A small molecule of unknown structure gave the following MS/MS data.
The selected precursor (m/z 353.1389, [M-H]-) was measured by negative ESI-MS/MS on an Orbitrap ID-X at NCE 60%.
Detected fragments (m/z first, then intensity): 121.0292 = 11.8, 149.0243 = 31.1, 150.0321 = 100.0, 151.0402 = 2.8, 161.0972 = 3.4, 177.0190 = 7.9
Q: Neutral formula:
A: C21H22O5
Q: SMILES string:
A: Oc1ccc(C=CC(=O)c2ccc(O)c(CC=C(C)C)c2)c(OC)c1O
Q: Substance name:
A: Licochalcone D
Q: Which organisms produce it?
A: Glycyrrhiza inflata
